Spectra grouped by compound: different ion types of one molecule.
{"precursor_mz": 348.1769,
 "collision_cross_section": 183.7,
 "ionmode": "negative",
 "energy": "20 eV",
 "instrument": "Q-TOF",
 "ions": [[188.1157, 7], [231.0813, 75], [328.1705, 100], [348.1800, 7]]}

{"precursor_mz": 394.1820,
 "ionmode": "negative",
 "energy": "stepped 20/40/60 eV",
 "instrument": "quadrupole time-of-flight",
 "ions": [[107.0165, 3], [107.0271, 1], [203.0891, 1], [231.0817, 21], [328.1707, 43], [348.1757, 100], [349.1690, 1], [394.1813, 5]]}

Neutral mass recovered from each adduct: 349.1842 from 348.1769 as [M-H]-; 349.1838 from 394.1820 as [M+HCOO]-.
What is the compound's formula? C15H28FN3O3S. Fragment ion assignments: from the [M+HCOO]- precursor, 348.1757 C15H27FN3O3S-. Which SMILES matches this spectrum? CCCS(=O)(=O)N1CCC(NC(=O)N2CCCC(C)(F)C2)CC1.
